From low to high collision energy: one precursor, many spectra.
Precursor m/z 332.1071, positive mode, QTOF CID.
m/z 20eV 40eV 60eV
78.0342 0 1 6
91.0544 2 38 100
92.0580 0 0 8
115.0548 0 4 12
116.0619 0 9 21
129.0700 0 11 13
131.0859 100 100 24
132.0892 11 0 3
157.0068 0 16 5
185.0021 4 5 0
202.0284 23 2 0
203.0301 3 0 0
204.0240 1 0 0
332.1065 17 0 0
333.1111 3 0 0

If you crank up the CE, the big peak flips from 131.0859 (C10H11+) to 91.0544 (C7H7+).
ADDUCT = [M+H]+
FRAGMENTS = 157.0068 C5H5N2O2S+; 131.0859 C10H11+; 129.0700 C10H9+; 116.0619 C9H8+; 115.0548 C9H7+; 91.0544 C7H7+
FORMULA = C16H17N3O3S
SMILES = c1cccc2c1CCC(NC(=O)c1ccc(S(N)(=O)=O)cn1)C2
